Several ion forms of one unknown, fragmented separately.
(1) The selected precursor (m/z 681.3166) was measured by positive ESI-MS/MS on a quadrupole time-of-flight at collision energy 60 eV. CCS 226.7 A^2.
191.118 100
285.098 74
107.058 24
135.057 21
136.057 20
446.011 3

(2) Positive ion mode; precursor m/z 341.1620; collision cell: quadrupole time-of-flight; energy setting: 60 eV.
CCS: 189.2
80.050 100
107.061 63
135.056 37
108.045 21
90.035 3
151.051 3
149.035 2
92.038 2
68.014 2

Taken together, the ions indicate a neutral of 340.1547 from 681.3166 as [2M+H]+; 340.1547 from 341.1620 as [M+H]+.
Question: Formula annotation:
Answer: C18H20N4O3
Question: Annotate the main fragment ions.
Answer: from the [2M+H]+ precursor, 285.098 C14H13N4O3+, 191.118 C11H15N2O+
Question: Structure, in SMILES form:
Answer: CC(C)Cn1ncc(C(=O)Nc2ccc3oc(=O)[nH]c3c2)c1C1CC1
